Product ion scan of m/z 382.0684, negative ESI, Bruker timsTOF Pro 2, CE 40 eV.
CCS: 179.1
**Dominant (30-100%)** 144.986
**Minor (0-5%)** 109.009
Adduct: [M+HCOO]-
Formula: C14H15ClF3NO3
Smiles: O=C(CCOc1ccc(F)c(Cl)c1)N1CC(F)(F)CC1CO
